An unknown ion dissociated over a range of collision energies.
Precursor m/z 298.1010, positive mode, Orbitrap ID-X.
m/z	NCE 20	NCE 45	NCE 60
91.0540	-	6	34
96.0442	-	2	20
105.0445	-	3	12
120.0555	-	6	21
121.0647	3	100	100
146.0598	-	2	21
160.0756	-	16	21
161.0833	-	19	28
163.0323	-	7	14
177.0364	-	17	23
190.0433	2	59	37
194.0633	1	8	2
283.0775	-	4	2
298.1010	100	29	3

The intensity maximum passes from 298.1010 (C16H16N3OS+) at low energy to 121.0647 (C8H9O+) at high energy.
1. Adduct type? [M+H]+
2. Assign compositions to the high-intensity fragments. 190.0433 C9H8N3S+; 121.0647 C8H9O+; 91.0540 C7H7+
3. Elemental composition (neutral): C16H15N3OS
4. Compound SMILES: COc1cccc(Cc2csc(Nc3ccccn3)n2)c1
